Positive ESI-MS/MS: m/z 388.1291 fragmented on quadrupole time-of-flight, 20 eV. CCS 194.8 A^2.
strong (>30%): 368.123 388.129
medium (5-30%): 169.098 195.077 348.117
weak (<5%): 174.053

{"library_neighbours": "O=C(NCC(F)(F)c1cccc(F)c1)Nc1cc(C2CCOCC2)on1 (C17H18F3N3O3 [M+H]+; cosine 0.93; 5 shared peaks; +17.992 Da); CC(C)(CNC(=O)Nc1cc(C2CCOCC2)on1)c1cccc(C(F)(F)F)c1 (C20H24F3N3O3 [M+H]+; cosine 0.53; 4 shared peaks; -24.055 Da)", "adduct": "[M+H]+", "neutral_mass": "387.1206", "formula": "C17H17F4N3O3", "fragments": "368.123 C17H17F3N3O3+, 348.117 C17H16F2N3O3+, 195.077 C9H11N2O3+", "smiles": "FC(F)(CNC(=O)Nc1cc(C2CCOCC2)on1)c1cc(F)cc(F)c1"}
